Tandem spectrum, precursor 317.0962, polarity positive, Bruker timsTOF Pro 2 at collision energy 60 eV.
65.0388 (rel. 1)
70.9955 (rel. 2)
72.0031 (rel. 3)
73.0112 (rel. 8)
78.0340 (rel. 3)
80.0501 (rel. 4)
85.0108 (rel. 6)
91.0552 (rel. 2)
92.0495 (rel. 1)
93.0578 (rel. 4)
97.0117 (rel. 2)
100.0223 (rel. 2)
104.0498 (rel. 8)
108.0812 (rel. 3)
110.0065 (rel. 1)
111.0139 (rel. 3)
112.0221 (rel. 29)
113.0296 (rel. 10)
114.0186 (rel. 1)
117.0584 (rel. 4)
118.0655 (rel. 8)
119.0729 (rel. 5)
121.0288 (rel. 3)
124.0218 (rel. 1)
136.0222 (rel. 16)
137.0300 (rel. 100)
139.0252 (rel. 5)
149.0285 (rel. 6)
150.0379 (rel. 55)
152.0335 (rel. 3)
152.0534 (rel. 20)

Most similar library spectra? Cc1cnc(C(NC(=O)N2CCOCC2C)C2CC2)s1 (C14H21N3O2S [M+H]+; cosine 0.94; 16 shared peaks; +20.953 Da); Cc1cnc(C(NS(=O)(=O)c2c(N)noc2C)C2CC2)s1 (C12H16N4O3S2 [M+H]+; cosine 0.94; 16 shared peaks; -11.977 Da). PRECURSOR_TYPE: [M+H]+. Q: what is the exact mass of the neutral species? 316.0882. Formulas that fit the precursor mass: C16H16N2O3S (+2.4 ppm), C11H23Cl2N2O2P (+4.8 ppm), C17H9FN6 (+5.2 ppm), C12H20Cl2F2N2O (-10.0 ppm); 66 CHNOPSFCl formulas within 10 ppm. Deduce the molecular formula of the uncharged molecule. C16H16N2O3S. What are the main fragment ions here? 150.0379 C8H8NS+; 137.0300 C7H7NS+; 112.0221 C5H6NS+. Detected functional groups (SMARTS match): carboxylic acid, amide, benzene ring, thiazole. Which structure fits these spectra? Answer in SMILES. Cc1cnc(C(NC(=O)c2ccc(C(=O)O)cc2)C2CC2)s1.
